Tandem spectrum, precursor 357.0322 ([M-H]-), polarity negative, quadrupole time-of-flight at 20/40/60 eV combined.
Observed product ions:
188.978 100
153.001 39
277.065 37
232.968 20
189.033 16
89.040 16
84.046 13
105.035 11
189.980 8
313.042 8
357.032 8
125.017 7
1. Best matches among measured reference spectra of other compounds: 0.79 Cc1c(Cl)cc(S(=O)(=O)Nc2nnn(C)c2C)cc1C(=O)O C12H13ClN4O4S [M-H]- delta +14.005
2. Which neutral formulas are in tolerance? C14H15ClN2O5S (+1.3 ppm), C10H19N2O6PS2 (-7.6 ppm), C11H19ClN2O5S2 (-8.1 ppm); 164 CHNOPSFCl formulas within 10 ppm
3. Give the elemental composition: C14H15ClN2O5S
4. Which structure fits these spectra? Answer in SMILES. CCc1onc(C)c1NS(=O)(=O)c1cc(Cl)c(C)c(C(=O)O)c1
